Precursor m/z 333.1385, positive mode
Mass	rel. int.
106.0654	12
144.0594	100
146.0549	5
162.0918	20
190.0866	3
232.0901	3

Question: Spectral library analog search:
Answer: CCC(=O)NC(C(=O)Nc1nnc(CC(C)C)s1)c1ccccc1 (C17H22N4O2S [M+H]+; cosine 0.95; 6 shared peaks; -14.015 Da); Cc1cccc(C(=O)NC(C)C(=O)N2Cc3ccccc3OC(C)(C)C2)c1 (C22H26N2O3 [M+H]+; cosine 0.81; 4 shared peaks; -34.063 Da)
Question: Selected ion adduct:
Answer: [M+H]+
Question: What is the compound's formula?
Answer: C16H20N4O2S
Question: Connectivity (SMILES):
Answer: CCC(=O)NC(C(=O)Nc1nnc(C(C)C)s1)c1ccccc1
Question: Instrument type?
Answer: Bruker timsTOF Pro 2
Question: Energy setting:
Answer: 20 eV
Question: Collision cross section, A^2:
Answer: 183.4
